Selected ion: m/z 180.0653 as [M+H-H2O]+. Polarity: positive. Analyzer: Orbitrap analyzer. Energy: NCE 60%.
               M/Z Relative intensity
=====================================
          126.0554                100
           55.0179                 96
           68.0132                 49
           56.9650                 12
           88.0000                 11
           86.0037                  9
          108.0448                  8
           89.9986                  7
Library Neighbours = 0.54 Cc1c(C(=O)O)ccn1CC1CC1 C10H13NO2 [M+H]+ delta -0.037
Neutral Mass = 197.0688
Formula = C9H11NO4
Precursor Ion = C9H10NO3+
Fragments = 126.0554 C6H8NO2+; 108.0448 C6H6NO+; 55.0179 C3H3O+
Smiles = Cc1cc(O)cc(=O)n1CCC(=O)O
Name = 3-(4-hydroxy-6-methyl-2-oxo-1,2-dihydropyridin-1-yl)propanoic acid
